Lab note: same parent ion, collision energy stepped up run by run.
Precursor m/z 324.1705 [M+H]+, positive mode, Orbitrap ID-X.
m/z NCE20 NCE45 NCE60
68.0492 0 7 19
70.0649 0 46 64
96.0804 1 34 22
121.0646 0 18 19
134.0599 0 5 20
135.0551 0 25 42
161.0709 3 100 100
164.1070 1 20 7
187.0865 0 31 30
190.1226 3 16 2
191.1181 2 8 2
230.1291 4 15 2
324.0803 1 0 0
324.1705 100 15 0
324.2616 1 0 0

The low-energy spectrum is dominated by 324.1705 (C19H22N3O2+), the high-energy spectrum by 161.0709 (C9H9N2O+).
Formula: C19H21N3O2
Smiles: c1ccc(OCCN2CCN(c3nc4ccccc4o3)CC2)cc1
